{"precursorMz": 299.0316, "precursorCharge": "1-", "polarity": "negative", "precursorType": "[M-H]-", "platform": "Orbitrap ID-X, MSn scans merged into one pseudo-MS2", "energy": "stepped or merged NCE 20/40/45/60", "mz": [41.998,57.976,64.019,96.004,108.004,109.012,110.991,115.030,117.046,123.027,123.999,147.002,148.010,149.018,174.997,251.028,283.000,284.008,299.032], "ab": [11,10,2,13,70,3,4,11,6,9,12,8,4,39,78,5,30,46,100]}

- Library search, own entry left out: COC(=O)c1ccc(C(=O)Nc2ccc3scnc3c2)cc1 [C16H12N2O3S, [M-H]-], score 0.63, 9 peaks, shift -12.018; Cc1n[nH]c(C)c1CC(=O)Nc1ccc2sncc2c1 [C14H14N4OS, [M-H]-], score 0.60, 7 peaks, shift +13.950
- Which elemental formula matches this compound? C15H12N2OS2
- Major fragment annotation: 284.008 C14H8N2OS2-, 283.000 C14H7N2OS2-, 174.997 C8H3N2OS-, 149.018 C7H5N2S-, 108.004 C6H4S-
- What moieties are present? amide; thioether; benzene ring; thiazole
- Structure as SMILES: CSc1cccc(C(=O)Nc2ccc3scnc3c2)c1
